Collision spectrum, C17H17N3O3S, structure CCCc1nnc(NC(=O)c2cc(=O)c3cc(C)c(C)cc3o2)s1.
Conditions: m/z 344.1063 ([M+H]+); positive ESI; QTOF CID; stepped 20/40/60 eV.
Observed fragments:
ABUNDANT (over 30%) at m/z 175.076 [C11H11O2+]; 344.108 [C17H18N3O3S+].
LESS ABUNDANT (5 to 30%) at m/z 105.071; 117.070 [C9H9+]; 170.039 [C6H8N3OS+]; 257.130.
LOW ABUNDANCE (up to 5%) at m/z 77.039 [C6H5+]; 79.055; 91.055; 103.055; 119.086; 127.033 [C5H7N2S+]; 133.065 [C9H9O+]; 160.076 [C10H10NO+]; 215.082; 316.112 [C16H18N3O2S+].
